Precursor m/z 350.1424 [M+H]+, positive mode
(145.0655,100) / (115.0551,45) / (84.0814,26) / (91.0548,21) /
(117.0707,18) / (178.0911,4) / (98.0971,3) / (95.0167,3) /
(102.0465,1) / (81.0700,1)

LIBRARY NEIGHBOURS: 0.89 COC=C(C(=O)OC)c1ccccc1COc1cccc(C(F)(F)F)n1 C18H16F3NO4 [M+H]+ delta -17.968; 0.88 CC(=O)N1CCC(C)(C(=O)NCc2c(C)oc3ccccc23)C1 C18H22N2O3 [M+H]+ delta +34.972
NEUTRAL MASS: 349.1348
FORMULA: C18H23NO4S
SMILES: Cc1ccc2c(CC(=O)N3CCCCC3CS(C)(=O)=O)coc2c1
INSTRUMENT: Bruker timsTOF Pro 2
COLLISION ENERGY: 60 eV
CCS: 179.8
